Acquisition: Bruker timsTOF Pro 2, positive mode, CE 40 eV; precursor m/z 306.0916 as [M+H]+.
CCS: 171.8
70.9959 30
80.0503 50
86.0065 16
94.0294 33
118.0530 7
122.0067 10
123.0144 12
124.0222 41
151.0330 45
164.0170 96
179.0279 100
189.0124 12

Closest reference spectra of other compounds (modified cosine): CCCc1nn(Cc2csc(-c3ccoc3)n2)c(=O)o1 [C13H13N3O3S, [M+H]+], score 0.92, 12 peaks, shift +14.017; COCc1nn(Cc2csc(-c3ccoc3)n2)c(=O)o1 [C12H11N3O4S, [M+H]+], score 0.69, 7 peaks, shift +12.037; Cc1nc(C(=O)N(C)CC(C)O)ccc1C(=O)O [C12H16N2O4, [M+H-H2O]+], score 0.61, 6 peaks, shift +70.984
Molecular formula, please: C14H15N3O3S
Which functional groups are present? furan; thiazole
Suggested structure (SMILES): CC(C)(C)c1nn(Cc2csc(-c3ccoc3)n2)c(=O)o1
So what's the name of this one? 5-tert-butyl-3-{[2-(furan-3-yl)-1,3-thiazol-4-yl]methyl}-2,3-dihydro-1,3,4-oxadiazol-2-one
